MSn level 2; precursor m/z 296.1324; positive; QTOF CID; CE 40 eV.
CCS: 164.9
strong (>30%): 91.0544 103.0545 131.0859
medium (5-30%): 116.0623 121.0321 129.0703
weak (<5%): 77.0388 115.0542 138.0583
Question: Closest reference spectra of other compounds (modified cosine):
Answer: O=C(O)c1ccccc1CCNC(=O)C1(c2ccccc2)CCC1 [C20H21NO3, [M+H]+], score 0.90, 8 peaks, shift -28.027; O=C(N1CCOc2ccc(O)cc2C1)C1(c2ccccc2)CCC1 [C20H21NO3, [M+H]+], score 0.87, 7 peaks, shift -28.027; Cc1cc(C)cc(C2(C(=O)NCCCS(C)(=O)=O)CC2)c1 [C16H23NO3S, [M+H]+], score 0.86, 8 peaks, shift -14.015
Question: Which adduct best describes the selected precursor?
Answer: [M+H]+
Question: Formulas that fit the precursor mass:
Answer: C15H21NO3S (+3.1 ppm), C13H23F2NS2 (+3.8 ppm), C14H24Cl2FN (-6.3 ppm); 21 CHNOPSFCl formulas within 10 ppm
Question: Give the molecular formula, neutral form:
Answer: C15H21NO3S
Question: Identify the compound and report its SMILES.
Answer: CS(=O)(=O)CCCNC(=O)C1(c2ccccc2)CCC1
